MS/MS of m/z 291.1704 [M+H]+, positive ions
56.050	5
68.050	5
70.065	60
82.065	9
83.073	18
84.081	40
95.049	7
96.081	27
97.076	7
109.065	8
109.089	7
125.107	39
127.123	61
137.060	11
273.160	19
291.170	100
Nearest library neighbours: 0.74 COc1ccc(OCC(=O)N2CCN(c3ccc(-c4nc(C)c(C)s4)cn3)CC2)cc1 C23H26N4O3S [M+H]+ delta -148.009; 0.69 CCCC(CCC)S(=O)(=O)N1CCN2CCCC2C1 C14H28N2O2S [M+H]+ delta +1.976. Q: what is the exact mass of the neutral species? 290.1630. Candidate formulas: C16H22N2O3 (+0.3 ppm), C14H24F2N2S (+1.0 ppm), C10H23N6O2P (+3.8 ppm); 7 CHNOPSFCl formulas within 5 ppm. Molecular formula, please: C16H22N2O3. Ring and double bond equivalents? 7. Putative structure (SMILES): COc1ccc(OCC(=O)N2CCN3CCCC3C2)cc1. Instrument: Orbitrap ID-X. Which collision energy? NCE 20/30/60 merged.
